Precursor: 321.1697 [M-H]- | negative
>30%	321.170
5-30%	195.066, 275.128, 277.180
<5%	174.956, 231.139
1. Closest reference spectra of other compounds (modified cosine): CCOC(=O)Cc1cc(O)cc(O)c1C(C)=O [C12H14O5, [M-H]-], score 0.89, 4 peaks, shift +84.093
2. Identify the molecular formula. C18H26O5
3. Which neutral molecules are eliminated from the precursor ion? CO2 (carbon dioxide) to 277.180; C2H6O (ethanol) to 275.128
4. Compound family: Organic oxygen compounds > Organooxygen compounds > Carbonyl compounds
5. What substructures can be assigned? ester, ketone, phenol, benzene ring
6. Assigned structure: CCCCCCCC(=O)c1c(O)cc(O)cc1CC(=O)OCC
7. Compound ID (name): Cytosporone b
8. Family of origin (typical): Diaporthaceae
9. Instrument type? Orbitrap ID-X
10. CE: NCE 20
